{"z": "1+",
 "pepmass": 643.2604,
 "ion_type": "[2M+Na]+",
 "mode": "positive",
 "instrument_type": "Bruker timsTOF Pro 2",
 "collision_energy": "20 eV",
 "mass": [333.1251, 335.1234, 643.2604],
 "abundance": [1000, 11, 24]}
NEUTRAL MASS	310.1351
FORMULA	C15H22N2O3S
PRECURSOR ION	C30H44N4NaO6S2+
